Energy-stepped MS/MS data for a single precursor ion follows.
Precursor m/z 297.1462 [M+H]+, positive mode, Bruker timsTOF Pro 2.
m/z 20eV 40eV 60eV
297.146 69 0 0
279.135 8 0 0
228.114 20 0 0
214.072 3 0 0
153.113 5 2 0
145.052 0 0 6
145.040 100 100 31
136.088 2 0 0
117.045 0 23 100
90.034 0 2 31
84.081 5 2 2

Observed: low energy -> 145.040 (C8H5N2O+) base peak; high energy -> 117.045 (C7H5N2+) base peak.
FORMULA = C15H16N6O
SMILES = O=C(c1cccc2[nH]cnc12)N1CCCCC1c1nc[nH]n1
